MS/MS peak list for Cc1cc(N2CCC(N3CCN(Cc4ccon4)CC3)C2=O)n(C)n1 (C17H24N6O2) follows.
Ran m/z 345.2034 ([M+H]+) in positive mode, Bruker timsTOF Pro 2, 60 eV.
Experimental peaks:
124.0870 100
138.0702 44
94.0658 25
83.0631 17
150.0570 4
